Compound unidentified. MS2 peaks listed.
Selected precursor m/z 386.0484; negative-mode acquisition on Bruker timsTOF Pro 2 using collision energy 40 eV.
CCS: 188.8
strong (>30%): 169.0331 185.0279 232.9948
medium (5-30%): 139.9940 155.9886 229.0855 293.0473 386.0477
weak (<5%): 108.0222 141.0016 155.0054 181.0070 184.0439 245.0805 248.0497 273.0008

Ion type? [M-H]-. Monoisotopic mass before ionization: 387.0559. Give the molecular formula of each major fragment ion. 232.9948 C8H9O4S2-, 169.0331 C8H9O2S-, 155.9886 C4H2N3O2S-, 141.0016 C6H5O2S-. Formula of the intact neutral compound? C14H17N3O6S2. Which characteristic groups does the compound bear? ester, sulfone, sulfonamide, benzene ring, pyrazole. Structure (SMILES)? O(CC)C(=O)c1cc(NS(=O)(=O)c2ccc(S(=O)(=O)CC)cc2)[nH]n1. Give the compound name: ethyl 5-[4-(ethanesulfonyl)benzenesulfonamido]-1H-pyrazole-3-carboxylate.
